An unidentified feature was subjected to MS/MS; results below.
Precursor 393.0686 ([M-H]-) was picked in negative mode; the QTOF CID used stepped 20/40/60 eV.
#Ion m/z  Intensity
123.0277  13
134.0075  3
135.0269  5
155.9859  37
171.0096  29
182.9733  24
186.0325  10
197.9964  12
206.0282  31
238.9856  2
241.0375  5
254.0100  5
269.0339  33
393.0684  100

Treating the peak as [M-H]- leaves a neutral of 393.0686 + 1.0073 = 394.0759 Da.
Mass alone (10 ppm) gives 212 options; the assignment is C18H19ClN2O4S, error +1.2 ppm, RDBE 10.
Formulas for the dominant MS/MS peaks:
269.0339 C11H10ClN2O4-, loss of C7H8S
241.0375 C10H10ClN2O3-, loss of C8H8OS
206.0282 C10H8NO2S-, loss of C8H10ClNO2
197.9964 C8H5ClNO3-, loss of C10H13NOS
186.0325 C8H9ClNO2-, loss of C10H9NO2S
135.0269 C8H7S-, loss of C10H11ClN2O4
123.0277 C7H7S-, loss of C11H11ClN2O4
Fragment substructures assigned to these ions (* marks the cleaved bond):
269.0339 *C(=O)NCC(=O)Nc1cc(OC)c(Cl)cc1OC
241.0375 *NCC(=O)Nc1cc(OC)c(Cl)cc1OC
206.0282 *C(=O)CNC(=O)c1cc2c(s1)CCC2
186.0325 *Nc1cc(OC)c(Cl)cc1OC
The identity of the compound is COc1cc(NC(=O)CNC(=O)c2cc3c(s2)CCC3)c(OC)cc1Cl, formula C18H19ClN2O4S.
